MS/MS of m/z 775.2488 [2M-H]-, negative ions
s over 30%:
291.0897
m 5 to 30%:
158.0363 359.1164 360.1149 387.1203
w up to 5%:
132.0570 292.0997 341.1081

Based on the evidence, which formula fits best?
C20H16N6O3
Fragment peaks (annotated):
387.1203 C20H15N6O3-
Rings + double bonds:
16
Translate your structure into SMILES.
Cc1ccc(C(=O)Nc2cccc(-n3cnnn3)c2)cc1NC(=O)c1ccco1
MS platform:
Bruker timsTOF Pro 2
Collision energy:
60 eV
Collision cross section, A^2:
269.2
